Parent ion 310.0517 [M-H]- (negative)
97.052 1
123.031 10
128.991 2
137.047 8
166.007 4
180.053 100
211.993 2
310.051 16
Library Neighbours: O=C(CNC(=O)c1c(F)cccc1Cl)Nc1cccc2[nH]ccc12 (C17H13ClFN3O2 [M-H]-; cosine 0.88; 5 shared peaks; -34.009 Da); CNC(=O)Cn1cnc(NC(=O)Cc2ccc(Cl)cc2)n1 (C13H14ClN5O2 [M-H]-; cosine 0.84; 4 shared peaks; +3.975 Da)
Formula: C12H11ClFN5O2
Fragments: 180.053 C6H6N5O2-; 137.047 C5H5N4O-; 123.031 C4H3N4O-
Smiles: Cc1nc(NC(=O)CNC(=O)c2c(F)cccc2Cl)n[nH]1
Instrument: Bruker timsTOF Pro 2
Collision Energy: 20 eV
Ccs: 172.9
